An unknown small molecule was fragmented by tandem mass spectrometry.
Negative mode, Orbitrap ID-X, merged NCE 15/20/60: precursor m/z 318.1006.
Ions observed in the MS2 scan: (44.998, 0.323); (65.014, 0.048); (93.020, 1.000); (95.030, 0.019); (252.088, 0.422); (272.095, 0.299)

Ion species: [M+HCOO]-. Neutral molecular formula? C13H12FN5O. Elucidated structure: CN(Cc1ccccc1F)C(=O)Cn1cnc(C#N)n1.
